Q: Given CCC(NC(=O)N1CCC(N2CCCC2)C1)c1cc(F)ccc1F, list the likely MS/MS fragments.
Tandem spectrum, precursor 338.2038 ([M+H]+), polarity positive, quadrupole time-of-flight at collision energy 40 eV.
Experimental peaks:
139.0875[100] (C7H11N2O+);167.1189[54] (C9H15N2O+);113.1080[41] (C6H13N2+);127.0360[33] (C7H5F2+);124.1130[16] (C8H14N+);141.1393[13] (C8H17N2+);96.0816[6] (C6H10N+);70.0661[5] (C4H8N+)
Ion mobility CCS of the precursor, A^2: 174.8
